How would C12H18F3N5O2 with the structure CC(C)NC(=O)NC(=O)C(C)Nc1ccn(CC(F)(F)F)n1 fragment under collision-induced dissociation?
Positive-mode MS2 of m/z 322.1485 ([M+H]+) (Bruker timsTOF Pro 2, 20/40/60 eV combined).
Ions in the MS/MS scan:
+++, above 30% of base peak: 192.0752. ++, 5-30%: 172.0689,263.0760. +, below 5%: 82.0528,109.0641,122.0723,237.0960.
